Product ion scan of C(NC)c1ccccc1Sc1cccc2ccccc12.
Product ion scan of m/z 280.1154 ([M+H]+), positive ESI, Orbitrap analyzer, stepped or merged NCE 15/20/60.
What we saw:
(115.0541,15)
(171.0264,5)
(215.0856,34)
(216.0934,16)
(234.0499,6) C16H10S+
(247.0577,44) C17H11S+
(249.0732,100) C17H13S+
(280.1159,9) C18H18NS+
